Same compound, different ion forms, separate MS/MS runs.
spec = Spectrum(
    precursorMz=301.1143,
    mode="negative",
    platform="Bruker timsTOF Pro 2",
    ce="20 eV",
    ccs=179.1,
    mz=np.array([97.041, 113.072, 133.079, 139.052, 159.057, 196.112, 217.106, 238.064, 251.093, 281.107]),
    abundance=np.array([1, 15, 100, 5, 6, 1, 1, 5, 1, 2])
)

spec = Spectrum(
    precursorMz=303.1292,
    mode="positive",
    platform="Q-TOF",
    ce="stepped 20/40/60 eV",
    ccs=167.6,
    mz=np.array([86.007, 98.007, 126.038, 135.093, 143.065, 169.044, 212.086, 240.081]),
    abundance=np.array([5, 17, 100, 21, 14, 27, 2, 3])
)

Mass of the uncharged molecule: 302.1216 from 301.1143 as [M-H]-; 302.1219 from 303.1292 as [M+H]+.
Candidate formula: C12H19FN4O2S
Main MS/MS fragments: from the [M+H]+ precursor, 240.081 C10H14N3O2S+; 135.093 C5H12FN2O+
Molecular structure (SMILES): CCC(NC(=O)NC(C)C(=O)NCCF)c1nccs1
